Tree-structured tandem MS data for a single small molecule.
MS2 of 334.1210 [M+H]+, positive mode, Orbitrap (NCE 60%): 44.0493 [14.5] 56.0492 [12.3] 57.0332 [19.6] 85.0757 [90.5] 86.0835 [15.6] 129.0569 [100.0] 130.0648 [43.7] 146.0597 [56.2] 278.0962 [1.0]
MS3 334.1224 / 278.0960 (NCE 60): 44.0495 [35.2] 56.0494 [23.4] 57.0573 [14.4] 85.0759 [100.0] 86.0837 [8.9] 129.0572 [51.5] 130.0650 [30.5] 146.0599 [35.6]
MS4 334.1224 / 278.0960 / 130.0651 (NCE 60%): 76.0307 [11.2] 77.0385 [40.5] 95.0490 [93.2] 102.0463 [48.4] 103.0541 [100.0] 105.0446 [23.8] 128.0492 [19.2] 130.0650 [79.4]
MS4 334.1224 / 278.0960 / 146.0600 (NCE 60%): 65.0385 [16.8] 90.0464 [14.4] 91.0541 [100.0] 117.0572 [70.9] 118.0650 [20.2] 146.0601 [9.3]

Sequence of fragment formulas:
C16H20N3O3S+, minus C3H4O gives C13H16N3O2S+, minus C4H8N2O2S gives C9H8N+
Give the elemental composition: C16H19N3O3S. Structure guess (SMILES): CCC(=O)N1CCN(S(=O)(=O)c2cccc3cnccc23)CC1.
